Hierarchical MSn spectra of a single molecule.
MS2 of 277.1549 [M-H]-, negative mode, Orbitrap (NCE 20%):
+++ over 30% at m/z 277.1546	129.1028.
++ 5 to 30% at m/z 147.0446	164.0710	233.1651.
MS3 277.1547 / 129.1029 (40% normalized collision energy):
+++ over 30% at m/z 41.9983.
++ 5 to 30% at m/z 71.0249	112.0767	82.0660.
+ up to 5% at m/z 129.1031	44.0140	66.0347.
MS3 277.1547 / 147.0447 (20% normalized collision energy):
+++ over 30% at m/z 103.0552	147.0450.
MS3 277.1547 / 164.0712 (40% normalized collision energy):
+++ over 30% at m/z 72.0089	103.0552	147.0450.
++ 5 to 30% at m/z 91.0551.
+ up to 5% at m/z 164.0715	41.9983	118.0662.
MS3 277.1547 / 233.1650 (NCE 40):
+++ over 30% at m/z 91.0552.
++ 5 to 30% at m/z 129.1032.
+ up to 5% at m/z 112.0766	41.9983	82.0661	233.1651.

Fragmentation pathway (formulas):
C15H21N2O3-, minus C9H8O2 gives C6H13N2O-
C15H21N2O3-, minus C6H14N2O gives C9H7O2-
C15H21N2O3-, minus C6H11NO gives C9H10NO2-
C15H21N2O3-, minus CO2 gives C14H21N2O-
Question: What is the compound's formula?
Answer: C15H22N2O3
Question: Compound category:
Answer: Organic acids and derivatives > Carboxylic acids and derivatives > Amino acids, peptides, and analogues
Question: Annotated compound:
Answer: H-leu-phe-oh
Question: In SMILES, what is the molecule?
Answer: CC(C)CC(N)C(=O)NC(Cc1ccccc1)C(=O)O
